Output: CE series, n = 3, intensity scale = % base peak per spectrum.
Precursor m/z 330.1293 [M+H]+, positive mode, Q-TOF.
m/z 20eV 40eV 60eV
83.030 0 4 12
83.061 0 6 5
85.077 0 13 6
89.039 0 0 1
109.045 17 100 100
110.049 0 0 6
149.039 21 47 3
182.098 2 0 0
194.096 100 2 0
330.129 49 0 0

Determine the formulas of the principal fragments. 109.045 C7H6F+, 85.077 C4H9N2+. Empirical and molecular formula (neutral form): C14H20FN3O3S. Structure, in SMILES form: CN(C)S(=O)(=O)N1CCN(C(=O)Cc2ccccc2F)CC1.
